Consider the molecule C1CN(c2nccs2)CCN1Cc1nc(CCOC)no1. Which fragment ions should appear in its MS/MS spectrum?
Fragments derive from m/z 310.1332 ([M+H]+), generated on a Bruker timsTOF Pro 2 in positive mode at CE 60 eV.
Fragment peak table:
# Mid (5 to 30%)
80.050 [C5H6N+],101.017 [C3H5N2S+],111.002 [C4H3N2S+],139.033 [C6H7N2S+]
# High (over 30%)
82.065 [C5H8N+],100.022,127.033 [C5H7N2S+],153.049 [C7H9N2S+]
CCS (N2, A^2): 158.2
